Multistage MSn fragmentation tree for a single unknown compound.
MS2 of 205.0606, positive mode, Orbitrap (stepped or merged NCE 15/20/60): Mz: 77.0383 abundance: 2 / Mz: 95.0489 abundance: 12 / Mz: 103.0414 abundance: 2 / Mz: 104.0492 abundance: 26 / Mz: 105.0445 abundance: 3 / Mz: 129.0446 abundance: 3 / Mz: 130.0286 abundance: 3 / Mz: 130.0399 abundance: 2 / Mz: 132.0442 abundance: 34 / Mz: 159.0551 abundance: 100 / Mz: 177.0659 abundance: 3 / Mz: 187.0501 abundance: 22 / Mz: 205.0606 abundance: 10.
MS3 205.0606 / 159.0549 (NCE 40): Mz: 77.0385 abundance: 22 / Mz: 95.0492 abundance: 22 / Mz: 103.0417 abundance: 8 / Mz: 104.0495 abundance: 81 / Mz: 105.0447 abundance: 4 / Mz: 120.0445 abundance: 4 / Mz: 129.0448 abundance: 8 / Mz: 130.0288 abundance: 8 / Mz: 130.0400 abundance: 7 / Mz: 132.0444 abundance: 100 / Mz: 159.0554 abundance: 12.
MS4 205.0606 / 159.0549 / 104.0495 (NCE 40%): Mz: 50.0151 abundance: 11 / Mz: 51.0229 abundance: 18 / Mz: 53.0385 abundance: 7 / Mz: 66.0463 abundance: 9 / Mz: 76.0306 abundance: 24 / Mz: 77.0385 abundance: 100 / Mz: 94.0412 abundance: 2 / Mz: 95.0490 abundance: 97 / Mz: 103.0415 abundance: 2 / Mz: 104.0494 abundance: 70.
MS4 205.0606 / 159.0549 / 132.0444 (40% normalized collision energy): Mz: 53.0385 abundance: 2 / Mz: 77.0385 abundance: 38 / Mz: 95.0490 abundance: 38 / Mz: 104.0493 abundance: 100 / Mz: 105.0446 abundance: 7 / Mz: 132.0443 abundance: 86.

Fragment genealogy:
C10H9N2O3+, minus CH2O2 gives C9H7N2O+, minus C2HNO gives C7H6N+
C10H9N2O3+, minus CH2O2 gives C9H7N2O+, minus CHN gives C8H6NO+
{"adduct": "[M+H]+", "formula": "C10H8N2O3", "smiles": "OC(=O)Cn1ncc2ccccc2c1=O"}
